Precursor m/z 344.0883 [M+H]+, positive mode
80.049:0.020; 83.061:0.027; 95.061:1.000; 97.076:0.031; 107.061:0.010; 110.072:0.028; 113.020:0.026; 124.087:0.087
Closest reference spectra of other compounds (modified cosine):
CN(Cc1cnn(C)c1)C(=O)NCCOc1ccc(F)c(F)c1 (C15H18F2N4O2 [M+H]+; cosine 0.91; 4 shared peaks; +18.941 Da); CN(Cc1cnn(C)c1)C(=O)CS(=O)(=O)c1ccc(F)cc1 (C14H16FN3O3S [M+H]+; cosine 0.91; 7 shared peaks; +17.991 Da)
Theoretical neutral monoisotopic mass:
343.0802
Formula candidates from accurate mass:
C14H15F2N3O3S (+2.3 ppm), C11H19FNO8P (-6.4 ppm), C7H18ClF3N5O3P (+6.5 ppm), C8H16Cl2FN9O (-8.4 ppm), C11H11F2N7O4 (-8.8 ppm); 89 CHNOPSFCl formulas within 10 ppm
Molecular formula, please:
C14H15F2N3O3S
Best-matching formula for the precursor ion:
C14H16F2N3O3S+
Assign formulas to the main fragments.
124.087 C6H10N3+, 97.076 C5H9N2+, 95.061 C5H7N2+
Report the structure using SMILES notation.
C(=O)(CS(=O)(=O)c1ccc(F)c(F)c1)N(C)Cc1cnn(C)c1
MS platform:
Bruker timsTOF Pro 2
Energy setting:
60 eV
Collision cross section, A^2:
173.6
